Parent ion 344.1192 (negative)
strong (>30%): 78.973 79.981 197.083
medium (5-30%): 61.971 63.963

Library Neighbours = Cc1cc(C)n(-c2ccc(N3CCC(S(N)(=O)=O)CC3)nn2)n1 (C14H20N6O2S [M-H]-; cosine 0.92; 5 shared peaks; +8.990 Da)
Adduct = [M-H]-
Formula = C16H19N5O2S
Fragments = 197.083 C11H9N4-, 79.981 H2NO2S-, 78.973 HNO2S-, 63.963 O2S-, 61.971 NOS-
Smiles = Cc1cc2nc(N3CCC(S(N)(=O)=O)CC3)c3ccccc3n2n1
Instrument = Bruker timsTOF Pro 2
Collision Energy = 40 eV
Ccs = 190.2
